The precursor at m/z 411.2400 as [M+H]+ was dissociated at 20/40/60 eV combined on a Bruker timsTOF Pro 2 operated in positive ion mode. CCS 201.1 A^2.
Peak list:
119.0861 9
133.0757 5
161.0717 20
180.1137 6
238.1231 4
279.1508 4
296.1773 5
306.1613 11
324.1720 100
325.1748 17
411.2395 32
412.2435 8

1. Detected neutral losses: C4H9NO (morpholine) to 324.1720
2. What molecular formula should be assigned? C23H30N4O3
3. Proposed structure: CCc1ccc(CC(=O)NCC2CCn3ncc(C(=O)N4CCOCC4)c3C2)cc1
4. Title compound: 2-(4-ethylphenyl)-N-{[3-(morpholine-4-carbonyl)-4H,5H,6H,7H-pyrazolo[1,5-a]pyridin-5-yl]methyl}acetamide
